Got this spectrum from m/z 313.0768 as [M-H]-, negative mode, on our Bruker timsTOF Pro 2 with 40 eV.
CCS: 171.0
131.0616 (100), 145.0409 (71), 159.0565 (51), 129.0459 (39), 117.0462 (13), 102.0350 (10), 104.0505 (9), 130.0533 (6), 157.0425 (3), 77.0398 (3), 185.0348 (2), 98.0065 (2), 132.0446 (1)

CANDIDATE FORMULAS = C15H14N4O2S (+1.0 ppm), C10H17F3N4S2 (-1.9 ppm), C9H17Cl2FN6O (+5.0 ppm), C9H16F2N4O4S (-6.2 ppm); 64 CHNOPSFCl formulas within 10 ppm
FORMULA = C15H14N4O2S
PRECURSOR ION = C15H13N4O2S-
GROUPS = amide; benzene ring; thiazole
SMILES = Cc1cnc(CNC(=O)Cn2c(=O)cnc3ccccc32)s1
